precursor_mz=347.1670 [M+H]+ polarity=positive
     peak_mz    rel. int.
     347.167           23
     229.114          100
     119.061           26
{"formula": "C21H19FN4", "fragments": "229.114 C14H14FN2+; 119.061 C7H7N2+", "smiles": "Fc1ccc(C(Cn2cnc3ccccc32)NCc2ccncc2)cc1", "instrument": "Bruker timsTOF Pro 2", "collision_energy": "20 eV", "ccs": "179.9"}
